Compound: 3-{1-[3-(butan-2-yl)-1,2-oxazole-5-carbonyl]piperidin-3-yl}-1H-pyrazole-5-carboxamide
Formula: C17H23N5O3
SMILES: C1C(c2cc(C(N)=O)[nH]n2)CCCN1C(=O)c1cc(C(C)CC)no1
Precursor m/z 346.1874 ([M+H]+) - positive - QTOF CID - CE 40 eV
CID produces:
+++, >30%: [178.098 [C9H12N3O+],273.099 [C13H13N4O3+],206.093 [C10H12N3O2+],204.078 [C10H10N3O2+],329.162 [C17H21N4O3+]]
++, 5-30%: [161.072 [C9H9N2O+],176.082 [C9H10N3O+],124.076 [C7H10NO+],148.076 [C9H10NO+],246.086,68.013 [C3H2NO+],120.081 [C8H10N+]]
Ion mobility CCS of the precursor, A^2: 190.9
